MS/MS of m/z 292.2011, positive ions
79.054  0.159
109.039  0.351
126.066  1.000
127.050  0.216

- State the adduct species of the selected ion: [M+H]+
- Enter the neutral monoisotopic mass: 291.1947
- Based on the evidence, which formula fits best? C16H25N3O2
- Assign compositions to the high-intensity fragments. 126.066 C5H8N3O+, 109.039 C5H5N2O+, 79.054 C6H7+
- Structure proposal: CCC(CC)n1nc(C)cc1C(=O)NC1C=CC(CO)C1
- Which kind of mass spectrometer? Orbitrap ID-X
- CE: NCE 30%
